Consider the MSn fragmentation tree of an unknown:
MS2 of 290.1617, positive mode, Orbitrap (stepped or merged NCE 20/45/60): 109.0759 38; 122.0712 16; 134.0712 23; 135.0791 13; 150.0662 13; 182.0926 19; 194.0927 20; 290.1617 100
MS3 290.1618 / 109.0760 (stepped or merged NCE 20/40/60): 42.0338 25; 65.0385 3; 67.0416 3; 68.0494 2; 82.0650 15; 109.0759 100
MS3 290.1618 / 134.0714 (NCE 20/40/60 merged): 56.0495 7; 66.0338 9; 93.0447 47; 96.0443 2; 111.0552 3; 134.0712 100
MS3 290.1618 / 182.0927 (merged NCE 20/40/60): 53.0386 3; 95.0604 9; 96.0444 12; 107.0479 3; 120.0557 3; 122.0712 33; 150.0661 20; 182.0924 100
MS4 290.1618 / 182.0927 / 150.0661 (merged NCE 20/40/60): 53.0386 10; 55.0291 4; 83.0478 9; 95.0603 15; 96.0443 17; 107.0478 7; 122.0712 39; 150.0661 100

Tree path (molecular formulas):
C14H20N5O2+, minus C8H11N3O2 gives C6H9N2+
C14H20N5O2+, minus C7H12N2O2 gives C7H8N3+
C14H20N5O2+, minus C6H8N2 gives C8H12N3O2+, minus CH4O gives C7H8N3O+
1. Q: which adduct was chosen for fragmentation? [M+H]+
2. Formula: C14H19N5O2
3. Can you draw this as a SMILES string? COC(=O)C1CCc2nnc(Cn3nc(C)cc3C)n2C1
